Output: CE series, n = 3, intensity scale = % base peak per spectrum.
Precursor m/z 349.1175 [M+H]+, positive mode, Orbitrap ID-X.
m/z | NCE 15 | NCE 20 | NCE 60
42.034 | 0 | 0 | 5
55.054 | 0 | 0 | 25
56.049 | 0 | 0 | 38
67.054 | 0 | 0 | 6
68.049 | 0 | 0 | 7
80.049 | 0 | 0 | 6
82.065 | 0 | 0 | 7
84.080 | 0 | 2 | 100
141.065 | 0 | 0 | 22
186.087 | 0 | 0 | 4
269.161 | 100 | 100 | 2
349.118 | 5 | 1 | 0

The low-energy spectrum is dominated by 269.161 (C12H21N4O3+), the high-energy spectrum by 84.080 (C5H10N+).
formula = C12H20N4O6S
class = Carboxylic acids and derivatives
name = Relebactam
smiles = O=C(NC1CCNCC1)C1CCC2CN1C(=O)N2OS(=O)(=O)O
